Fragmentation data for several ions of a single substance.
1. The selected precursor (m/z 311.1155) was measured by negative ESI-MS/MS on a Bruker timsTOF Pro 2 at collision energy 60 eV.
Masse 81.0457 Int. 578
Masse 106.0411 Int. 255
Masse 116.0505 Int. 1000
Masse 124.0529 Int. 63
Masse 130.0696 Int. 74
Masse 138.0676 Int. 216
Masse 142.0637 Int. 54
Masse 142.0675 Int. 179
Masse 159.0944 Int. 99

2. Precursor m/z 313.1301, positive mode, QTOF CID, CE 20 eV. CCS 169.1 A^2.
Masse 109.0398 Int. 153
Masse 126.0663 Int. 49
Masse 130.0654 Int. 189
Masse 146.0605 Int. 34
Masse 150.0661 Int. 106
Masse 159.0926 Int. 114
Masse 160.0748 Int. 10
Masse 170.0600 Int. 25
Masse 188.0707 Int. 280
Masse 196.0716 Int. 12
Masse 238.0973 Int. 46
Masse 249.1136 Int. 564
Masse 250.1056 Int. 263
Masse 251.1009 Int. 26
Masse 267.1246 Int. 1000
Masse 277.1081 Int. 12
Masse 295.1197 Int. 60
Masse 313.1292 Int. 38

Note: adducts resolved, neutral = 312.1228 from 311.1155 as [M-H]-; 312.1228 from 313.1301 as [M+H]+.
formula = C16H16N4O3
fragments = from the [M-H]- precursor, 142.0675 C10H8N-, 138.0676 C6H8N3O-, 116.0505 C8H6N-, 106.0411 C5H4N3-, 81.0457 C4H5N2-
smiles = Cc1cc(C(=O)NC(Cc2c[nH]c3ccccc23)C(=O)O)n[nH]1
